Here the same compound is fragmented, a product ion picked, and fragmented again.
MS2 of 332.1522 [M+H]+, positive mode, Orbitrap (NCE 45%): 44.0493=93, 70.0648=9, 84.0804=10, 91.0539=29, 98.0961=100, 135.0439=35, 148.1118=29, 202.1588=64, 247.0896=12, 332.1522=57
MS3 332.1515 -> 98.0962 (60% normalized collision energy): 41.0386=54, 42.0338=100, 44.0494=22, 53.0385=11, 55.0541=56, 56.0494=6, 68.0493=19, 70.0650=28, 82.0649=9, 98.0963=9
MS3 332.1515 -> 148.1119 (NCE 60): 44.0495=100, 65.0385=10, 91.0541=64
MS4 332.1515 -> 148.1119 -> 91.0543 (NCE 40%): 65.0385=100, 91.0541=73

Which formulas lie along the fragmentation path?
C18H23ClN3O+ -(C12H11ClN2O)-> C6H12N+
C18H23ClN3O+ -(C8H9ClN2O)-> C10H14N+ -(C3H7N)-> C7H7+
formula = C18H22ClN3O
smiles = Clc1cnc(OC2CCN(CCCc3ccccc3)CC2)nc1
